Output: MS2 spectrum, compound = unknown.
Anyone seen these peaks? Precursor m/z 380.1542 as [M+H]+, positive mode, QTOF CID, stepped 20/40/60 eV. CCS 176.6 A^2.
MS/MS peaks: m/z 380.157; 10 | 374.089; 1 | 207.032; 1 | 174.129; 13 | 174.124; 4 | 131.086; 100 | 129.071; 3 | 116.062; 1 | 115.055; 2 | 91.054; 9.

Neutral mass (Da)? 379.1467
Any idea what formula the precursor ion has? C20H22N5OS+
Give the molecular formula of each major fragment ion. 131.086 C10H11+, 129.071 C10H9+, 91.054 C7H7+
Formula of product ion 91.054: C7H7+
Which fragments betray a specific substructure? 91.054 = benzyl/tropylium
Candidate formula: C20H21N5OS
Functional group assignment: tertiary amine, benzene ring, thiophene, pyrimidine
Top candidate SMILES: c1(CN(C)C2CCCc3ccccc32)nnc2n(C)c(=O)c3sccc3n12
